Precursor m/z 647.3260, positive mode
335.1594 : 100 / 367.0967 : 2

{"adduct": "[2M+Na]+", "neutral_mass": "312.1685", "formula": "C15H24N2O5", "instrument": "Bruker timsTOF Pro 2", "collision_energy": "40 eV", "ccs": "242.0"}
